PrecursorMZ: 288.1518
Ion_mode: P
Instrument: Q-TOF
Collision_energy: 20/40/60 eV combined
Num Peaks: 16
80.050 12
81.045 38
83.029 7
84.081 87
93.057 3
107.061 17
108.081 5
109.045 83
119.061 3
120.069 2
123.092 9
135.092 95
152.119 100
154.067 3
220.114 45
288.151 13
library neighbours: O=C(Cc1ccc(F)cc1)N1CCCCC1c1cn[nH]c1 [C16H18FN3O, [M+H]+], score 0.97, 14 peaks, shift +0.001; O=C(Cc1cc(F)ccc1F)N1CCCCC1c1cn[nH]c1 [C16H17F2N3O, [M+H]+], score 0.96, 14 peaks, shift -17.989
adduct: [M+H]+
formula: C16H18FN3O
smiles: O=C(Cc1ccccc1F)N1CCCCC1c1cn[nH]c1
